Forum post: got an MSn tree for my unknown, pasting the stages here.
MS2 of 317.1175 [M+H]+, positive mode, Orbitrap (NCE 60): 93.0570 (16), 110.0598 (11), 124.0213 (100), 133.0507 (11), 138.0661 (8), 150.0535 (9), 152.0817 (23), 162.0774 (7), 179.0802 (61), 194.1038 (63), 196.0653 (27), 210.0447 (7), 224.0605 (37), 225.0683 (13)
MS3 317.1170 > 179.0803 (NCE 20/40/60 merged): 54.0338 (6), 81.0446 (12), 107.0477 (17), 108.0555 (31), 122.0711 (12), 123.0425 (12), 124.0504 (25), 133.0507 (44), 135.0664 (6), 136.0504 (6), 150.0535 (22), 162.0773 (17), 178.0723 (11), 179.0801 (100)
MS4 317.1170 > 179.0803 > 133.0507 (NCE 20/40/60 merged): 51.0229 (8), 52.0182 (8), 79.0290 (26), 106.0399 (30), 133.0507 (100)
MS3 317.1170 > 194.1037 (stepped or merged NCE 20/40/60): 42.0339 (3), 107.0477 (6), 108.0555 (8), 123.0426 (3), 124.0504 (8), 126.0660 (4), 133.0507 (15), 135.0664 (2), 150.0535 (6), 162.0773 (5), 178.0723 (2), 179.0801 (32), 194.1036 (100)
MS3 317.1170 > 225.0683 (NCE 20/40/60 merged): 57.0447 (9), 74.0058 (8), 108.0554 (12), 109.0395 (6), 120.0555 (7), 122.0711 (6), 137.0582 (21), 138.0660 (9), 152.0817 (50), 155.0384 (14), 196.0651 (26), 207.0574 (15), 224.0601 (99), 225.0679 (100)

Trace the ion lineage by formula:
C14H17N6OS+ -(C7H8NS)-> C7H9N5O+ -(CH4NO)-> C6H5N4+
C14H17N6OS+ -(C6H5NS)-> C8H12N5O+
C14H17N6OS+ -(C6H6N)-> C8H11N5OS+
- Suggest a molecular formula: C14H16N6OS
- Molecular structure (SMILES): COc1nn(C)cc1-c1nnc(SCc2ccccn2)n1C
